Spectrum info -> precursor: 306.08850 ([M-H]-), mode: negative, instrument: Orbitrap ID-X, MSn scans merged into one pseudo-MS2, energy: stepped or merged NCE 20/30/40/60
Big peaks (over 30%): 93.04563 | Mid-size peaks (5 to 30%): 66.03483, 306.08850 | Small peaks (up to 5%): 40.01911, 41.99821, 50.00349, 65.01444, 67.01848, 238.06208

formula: C17H13N3O3
smiles: O=C(Nc1ccccc1C(=O)Nc1ccncc1)c1ccco1
